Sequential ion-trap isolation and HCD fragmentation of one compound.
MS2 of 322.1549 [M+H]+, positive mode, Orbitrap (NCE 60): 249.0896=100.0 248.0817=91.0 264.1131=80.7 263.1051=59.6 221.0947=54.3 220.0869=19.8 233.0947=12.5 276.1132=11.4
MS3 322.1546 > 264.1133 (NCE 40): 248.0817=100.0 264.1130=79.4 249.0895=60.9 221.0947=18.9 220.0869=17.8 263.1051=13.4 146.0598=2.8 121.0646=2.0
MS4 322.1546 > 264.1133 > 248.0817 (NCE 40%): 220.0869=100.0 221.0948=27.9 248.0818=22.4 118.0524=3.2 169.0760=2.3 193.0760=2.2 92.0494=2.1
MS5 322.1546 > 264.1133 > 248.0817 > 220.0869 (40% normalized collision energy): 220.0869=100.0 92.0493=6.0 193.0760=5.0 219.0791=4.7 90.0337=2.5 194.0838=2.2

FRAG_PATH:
C19H20N3O2+ -(C3H6O)-> C16H14N3O+ -(CH4)-> C15H10N3O+ -(CO)-> C14H10N3+
What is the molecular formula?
C19H19N3O2
Give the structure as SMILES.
COc1ccc(-c2cn3c4ccccc4nc3n2CCCO)cc1
